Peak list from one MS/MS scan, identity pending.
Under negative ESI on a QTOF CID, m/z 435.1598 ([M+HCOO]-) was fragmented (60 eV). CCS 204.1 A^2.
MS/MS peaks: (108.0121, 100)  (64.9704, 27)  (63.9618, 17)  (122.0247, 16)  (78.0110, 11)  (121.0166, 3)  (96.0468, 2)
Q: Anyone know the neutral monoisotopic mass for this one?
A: 390.1613
Q: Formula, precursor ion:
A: C21H27N2O6S-
Q: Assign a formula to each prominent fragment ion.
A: 122.0247 C6H4NO2-, 108.0121 C2H6NO2S-, 78.0110 C5H2O-, 64.9704 HO2S-, 63.9618 O2S-
Q: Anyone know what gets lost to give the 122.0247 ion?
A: C15H23NO4S
Q: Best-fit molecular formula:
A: C20H26N2O4S
Q: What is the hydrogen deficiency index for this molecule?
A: 9
Q: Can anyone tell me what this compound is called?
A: 5-(dimethylsulfamoyl)-2-methyl-N-[1-(3-methylphenyl)cyclopentyl]furan-3-carboxamide
Q: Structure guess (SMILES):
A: Cc1cccc(C2(NC(=O)c3cc(S(=O)(=O)N(C)C)oc3C)CCCC2)c1
